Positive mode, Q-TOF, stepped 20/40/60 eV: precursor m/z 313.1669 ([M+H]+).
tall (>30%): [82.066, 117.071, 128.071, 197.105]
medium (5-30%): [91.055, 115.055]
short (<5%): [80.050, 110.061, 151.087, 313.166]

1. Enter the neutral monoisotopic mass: 312.1586
2. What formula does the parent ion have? C17H21N4O2+
3. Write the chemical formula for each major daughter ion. 197.105 C8H13N4O2+, 128.071 C6H10NO2+, 117.071 C9H9+, 115.055 C9H7+, 82.066 C5H8N+
4. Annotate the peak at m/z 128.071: C6H10NO2+
5. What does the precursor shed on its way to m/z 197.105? C9H8
6. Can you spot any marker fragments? 91.055 = benzyl/tropylium
7. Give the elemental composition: C17H20N4O2
8. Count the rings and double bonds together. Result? 10
9. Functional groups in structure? carboxylic acid, secondary amine, benzene ring
10. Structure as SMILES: C1Cc2ccccc2C1NC1CC(C(=O)O)CC1n1ccnn1
11. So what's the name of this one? (3R,4S)-3-[(2,3-dihydro-1H-inden-1-yl)amino]-4-(1H-1,2,3-triazol-1-yl)cyclopentane-1-carboxylic acid
